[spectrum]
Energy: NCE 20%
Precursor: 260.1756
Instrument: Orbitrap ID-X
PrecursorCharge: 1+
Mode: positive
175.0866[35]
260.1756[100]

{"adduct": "[M+H]+", "formula": "C15H21N3O", "smiles": "Cc1nc(C2CC2)nc(C)c1C(=O)NCC1CCC1"}
